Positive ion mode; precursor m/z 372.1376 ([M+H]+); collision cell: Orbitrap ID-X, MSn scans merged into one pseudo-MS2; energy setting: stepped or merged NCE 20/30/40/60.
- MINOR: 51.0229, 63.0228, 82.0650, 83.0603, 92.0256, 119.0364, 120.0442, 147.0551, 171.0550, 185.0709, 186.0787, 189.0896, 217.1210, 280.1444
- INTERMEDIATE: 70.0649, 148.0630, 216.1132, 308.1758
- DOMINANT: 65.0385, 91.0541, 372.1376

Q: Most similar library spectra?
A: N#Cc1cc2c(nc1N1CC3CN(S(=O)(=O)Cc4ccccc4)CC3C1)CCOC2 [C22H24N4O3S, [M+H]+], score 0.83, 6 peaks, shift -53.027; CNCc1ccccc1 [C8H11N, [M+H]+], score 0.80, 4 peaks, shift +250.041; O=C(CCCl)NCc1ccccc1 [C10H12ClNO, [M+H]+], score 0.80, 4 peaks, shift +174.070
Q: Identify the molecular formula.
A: C19H21N3O3S
Q: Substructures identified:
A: sulfonamide, benzene ring, pyrrolidine
Q: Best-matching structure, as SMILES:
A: CN(C1CCN(c2nc3ccccc3o2)C1)S(=O)(=O)Cc1ccccc1
Q: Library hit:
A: N-[1-(1,3-benzoxazol-2-yl)pyrrolidin-3-yl]-N-methyl-1-phenylmethanesulfonamide
